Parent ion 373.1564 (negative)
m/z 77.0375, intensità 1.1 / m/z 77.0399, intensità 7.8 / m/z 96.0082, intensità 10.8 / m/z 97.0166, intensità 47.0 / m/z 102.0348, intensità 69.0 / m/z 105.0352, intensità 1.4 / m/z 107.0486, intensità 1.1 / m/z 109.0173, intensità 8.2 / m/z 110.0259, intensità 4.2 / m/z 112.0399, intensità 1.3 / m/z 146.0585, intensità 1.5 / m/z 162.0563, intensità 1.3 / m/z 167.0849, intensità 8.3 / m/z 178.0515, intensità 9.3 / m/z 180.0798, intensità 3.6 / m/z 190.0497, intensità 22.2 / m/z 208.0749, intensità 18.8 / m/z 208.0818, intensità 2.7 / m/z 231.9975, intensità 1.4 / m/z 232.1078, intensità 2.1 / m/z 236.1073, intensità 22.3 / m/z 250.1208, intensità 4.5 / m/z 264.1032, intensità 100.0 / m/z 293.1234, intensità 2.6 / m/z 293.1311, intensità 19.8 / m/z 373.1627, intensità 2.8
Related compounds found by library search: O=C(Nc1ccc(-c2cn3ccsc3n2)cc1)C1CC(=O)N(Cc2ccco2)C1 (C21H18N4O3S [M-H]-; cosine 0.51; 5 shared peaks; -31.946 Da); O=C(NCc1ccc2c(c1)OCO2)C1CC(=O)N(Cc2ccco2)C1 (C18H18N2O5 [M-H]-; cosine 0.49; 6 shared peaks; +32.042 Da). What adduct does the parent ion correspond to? [M-H]-. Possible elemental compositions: C10H21F3N8O4 (-0.3 ppm), C23H22N2O3 (+1.7 ppm), C18H28FO5P (-5.8 ppm), C13H23ClF4N6 (+7.5 ppm); 93 CHNOPSFCl formulas within 10 ppm. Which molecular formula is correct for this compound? C23H22N2O3. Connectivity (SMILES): O=C(NC(c1ccccc1)c1ccccc1)C1CC(=O)N(Cc2ccco2)C1. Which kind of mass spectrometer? Bruker timsTOF Pro 2. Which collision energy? 40 eV. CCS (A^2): 196.0.
